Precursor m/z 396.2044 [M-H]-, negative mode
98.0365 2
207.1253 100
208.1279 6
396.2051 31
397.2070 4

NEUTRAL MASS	397.2114
FORMULA	C21H27N5O3
SMILES	n1[nH]c(=O)n(C)c1C1C(C2CC2)CCN1C(=O)NCc1cccc2c1CCOC2
INSTRUMENT	Bruker timsTOF Pro 2
COLLISION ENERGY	20 eV
CCS	191.3
